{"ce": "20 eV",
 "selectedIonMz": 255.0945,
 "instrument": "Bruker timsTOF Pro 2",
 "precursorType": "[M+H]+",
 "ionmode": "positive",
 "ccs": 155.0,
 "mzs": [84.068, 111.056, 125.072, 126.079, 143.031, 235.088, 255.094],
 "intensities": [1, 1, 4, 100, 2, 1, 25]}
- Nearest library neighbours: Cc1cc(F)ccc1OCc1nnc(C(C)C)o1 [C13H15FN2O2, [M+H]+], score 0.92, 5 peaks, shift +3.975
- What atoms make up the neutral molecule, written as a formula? C12H12F2N2O2
- Give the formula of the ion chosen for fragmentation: C12H13F2N2O2+
- Label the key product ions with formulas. 126.079 C6H10N2O+
- What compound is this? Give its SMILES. CC(C)c1nnc(COc2cc(F)ccc2F)o1
